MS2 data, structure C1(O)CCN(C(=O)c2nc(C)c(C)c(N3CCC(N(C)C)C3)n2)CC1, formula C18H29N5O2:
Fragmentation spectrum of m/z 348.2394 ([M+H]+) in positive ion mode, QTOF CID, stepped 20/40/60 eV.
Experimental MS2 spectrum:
- Major, >30%: 348.2410 [C18H30N5O2+]
- Moderate, 5-30%: 174.1035 [C10H12N3+] / 176.1180 [C10H14N3+] / 204.1377 / 221.1769 [C12H21N4+] / 277.1667 [C14H21N4O2+] / 303.1822 [C16H23N4O2+]
- Minor, <5%: 134.0730 [C7H8N3+] / 146.0728 [C8H8N3+] / 189.1146 [C10H13N4+] / 193.1458 [C10H17N4+] / 203.1300 [C11H15N4+] / 257.1404 [C14H17N4O+] / 263.1508 [C13H19N4O2+] / 275.1511 [C14H19N4O2+] / 320.2085 [C16H26N5O2+]
Collision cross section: 186.0
